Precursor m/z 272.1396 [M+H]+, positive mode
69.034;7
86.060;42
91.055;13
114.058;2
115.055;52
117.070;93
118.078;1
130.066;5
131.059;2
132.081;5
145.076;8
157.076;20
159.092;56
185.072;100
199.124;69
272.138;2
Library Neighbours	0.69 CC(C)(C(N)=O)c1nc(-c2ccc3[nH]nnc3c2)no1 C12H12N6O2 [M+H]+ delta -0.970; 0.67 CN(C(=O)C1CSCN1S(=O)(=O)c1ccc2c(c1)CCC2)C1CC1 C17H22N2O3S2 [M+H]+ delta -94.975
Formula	C15H17N3O2
Fragments	199.124 C13H15N2+, 185.072 C11H9N2O+, 159.092 C10H11N2+, 117.070 C9H9+, 115.055 C9H7+
Diagnostic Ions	91.055 = benzyl/tropylium
Smiles	CC(C)(C(N)=O)c1nc(-c2ccc3c(c2)CCC3)no1
Instrument	Bruker timsTOF Pro 2
Collision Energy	40 eV
Ccs	166.8
